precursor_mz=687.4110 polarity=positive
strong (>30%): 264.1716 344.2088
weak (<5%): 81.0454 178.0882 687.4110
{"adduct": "[2M+H]+", "neutral_mass": "343.2008", "formula": "C18H25N5O2", "smiles": "CC(C)Cc1cc(C(=O)N2CCN(Cc3cn[nH]c3)CC2)cc(O)n1", "name": "6-(2-methylpropyl)-4-{4-[(1H-pyrazol-4-yl)methyl]piperazine-1-carbonyl}pyridin-2-ol", "instrument": "Bruker timsTOF Pro 2", "collision_energy": "20/40/60 eV combined", "ccs": "271.0"}
